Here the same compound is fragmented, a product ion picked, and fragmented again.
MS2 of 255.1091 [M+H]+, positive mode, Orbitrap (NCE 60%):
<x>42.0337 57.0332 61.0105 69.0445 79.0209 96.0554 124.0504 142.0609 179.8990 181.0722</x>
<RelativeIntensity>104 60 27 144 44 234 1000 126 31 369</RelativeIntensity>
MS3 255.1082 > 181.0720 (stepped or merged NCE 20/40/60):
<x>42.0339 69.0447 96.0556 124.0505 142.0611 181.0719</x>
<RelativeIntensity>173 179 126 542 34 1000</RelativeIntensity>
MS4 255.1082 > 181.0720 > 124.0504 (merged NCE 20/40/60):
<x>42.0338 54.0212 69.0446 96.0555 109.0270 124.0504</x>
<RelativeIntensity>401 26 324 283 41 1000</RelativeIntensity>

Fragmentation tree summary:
C10H15N4O4+ -(C3H6O2)-> C7H9N4O2+ -(C2H3NO)-> C5H6N3O+
formula	C10H14N4O4
class	Organoheterocyclic compounds > Imidazopyrimidines > Purines and purine derivatives
name	dyphylline
smiles	O=c1c2c(ncn2CC(O)CO)n(C)c(=O)n1C
reported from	Haplophyllum tuberculatum, Haplophyllum patavinum
